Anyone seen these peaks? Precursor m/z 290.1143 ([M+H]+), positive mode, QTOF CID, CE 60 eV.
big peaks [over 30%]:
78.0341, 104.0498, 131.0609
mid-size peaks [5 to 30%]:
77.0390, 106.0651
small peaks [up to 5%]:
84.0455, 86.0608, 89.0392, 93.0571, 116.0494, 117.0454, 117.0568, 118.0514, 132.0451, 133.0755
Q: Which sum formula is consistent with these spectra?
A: C14H15N3O4
Q: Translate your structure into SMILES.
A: O=C(O)C1COCCN1C(=O)Cc1cnn2ccccc12
